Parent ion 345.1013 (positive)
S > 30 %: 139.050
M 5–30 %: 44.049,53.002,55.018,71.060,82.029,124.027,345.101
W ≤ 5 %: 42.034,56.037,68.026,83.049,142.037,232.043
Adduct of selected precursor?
[M+H]+
Monoisotopic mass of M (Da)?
344.0943
Formulas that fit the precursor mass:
C16H16N4O3S (-0.8 ppm), C12H19ClF2N2O5 (-3.0 ppm), C9H22ClN6O2PS (-3.2 ppm), C11H11F3N8O2 (-4.9 ppm); 46 CHNOPSFCl formulas within 5 ppm
What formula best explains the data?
C16H16N4O3S
Annotate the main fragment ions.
139.050 C6H7N2O2+, 82.029 C4H4NO+, 71.060 C3H7N2+
Any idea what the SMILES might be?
n1c(-c2cccc(OC)c2)csc1NC(=O)c1cn(C)nc1OC
Which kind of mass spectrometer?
Orbitrap ID-X, MSn scans merged into one pseudo-MS2
Energy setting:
merged NCE 20/30/40/60
